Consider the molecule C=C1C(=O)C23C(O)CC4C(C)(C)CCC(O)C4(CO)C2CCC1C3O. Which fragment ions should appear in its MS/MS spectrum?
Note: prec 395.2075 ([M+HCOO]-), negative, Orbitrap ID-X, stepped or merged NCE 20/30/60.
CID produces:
m/z (Th)	RA
44.998	100.0
313.180	3.8
331.190	14.3
349.200	17.4
395.206	42.4
